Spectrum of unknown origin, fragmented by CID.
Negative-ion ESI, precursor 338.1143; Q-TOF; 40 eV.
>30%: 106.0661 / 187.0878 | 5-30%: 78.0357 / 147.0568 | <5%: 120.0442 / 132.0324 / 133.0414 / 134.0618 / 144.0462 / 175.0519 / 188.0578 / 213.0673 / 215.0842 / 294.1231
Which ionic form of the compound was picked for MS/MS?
[M-H]-
Determine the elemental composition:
C18H17N3O4
Proposed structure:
Cc1ccc(N2CCC(NC(=O)c3ccc(C(=O)O)nc3)C2=O)cc1
